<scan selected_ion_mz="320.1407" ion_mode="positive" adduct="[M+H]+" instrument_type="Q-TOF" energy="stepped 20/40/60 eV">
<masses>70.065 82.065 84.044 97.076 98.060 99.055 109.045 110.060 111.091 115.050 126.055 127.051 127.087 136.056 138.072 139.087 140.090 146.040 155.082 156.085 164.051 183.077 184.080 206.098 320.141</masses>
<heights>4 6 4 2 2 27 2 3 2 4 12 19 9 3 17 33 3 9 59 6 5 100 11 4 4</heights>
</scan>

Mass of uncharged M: 319.1332. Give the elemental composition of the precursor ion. C16H19FN3O3+. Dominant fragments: 183.077 C8H11N2O3+, 155.082 C7H11N2O2+, 139.087 C7H11N2O+, 127.051 C5H7N2O2+, 99.055 C4H7N2O+. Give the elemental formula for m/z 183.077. C8H11N2O3+. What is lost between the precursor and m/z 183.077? C8H8FN. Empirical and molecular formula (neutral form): C16H18FN3O3. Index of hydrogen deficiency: 9. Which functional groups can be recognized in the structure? amide; imide; urea; benzene ring; aryl fluoride. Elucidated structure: CN1CC(=O)N(CCCC(=O)N2CCc3cccc(F)c32)C1=O.
